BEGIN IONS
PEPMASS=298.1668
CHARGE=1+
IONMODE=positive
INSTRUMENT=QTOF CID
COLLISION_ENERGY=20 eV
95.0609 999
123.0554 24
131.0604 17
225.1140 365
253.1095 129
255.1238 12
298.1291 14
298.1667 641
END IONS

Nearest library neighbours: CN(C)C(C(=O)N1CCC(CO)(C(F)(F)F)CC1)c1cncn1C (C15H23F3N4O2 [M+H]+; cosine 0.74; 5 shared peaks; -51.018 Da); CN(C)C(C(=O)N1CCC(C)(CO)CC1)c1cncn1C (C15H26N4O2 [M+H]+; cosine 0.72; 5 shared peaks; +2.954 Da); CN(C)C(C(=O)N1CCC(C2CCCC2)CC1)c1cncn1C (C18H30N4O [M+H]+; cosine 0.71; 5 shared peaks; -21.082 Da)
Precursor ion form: [M+H]+
Formulas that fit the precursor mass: C16H19N5O (+1.9 ppm), C12H24FNO6 (+2.6 ppm), C15H24ClN3O (-4.3 ppm), C11H25FN3O3P (-7.5 ppm); 20 CHNOPSFCl formulas within 10 ppm
Give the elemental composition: C16H19N5O
Give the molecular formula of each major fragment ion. 253.1095 C14H13N4O+, 225.1140 C13H13N4+, 95.0609 C5H7N2+
Ring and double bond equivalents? 10
SMILES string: Cc1nccn1Cc1nc(-c2ccc(CN(C)C)cc2)no1
